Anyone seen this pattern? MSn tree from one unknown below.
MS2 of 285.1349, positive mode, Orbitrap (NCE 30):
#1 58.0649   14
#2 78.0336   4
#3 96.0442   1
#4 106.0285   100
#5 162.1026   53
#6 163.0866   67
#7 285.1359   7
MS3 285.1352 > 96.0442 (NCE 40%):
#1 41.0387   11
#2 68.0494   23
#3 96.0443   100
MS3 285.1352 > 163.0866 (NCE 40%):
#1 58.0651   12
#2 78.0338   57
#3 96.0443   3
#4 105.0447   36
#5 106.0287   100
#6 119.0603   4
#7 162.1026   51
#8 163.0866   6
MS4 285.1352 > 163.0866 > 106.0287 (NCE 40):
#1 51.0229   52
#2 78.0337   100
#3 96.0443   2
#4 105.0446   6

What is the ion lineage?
C15H17N4O2+ -(C6H6N2O)-> C9H11N2O+ -(C3H7N)-> C6H4NO+
Adduct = [M+H]+
Formula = C15H16N4O2
Class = Pyridinecarboxylic acids and derivatives
Smiles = CC(CNC(=O)c1cccnc1)NC(=O)c1cccnc1
Name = Nicaraven
